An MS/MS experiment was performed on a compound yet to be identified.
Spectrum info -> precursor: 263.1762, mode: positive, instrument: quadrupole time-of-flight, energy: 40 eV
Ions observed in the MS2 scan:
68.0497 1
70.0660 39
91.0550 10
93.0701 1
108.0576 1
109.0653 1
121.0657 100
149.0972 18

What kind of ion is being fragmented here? [M+H]+
What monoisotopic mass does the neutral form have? 262.1681
Elemental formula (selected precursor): C15H23N2O2+
List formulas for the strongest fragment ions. 149.0972 C10H13O+, 121.0657 C8H9O+, 91.0550 C7H7+, 70.0660 C4H8N+
Molecular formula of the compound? C15H22N2O2
What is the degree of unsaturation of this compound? 6
Substructures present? amide, methoxy, secondary amine, benzene ring, pyrrolidine
Elucidated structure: COc1cccc(CC(C)NC(=O)C2CCCN2)c1
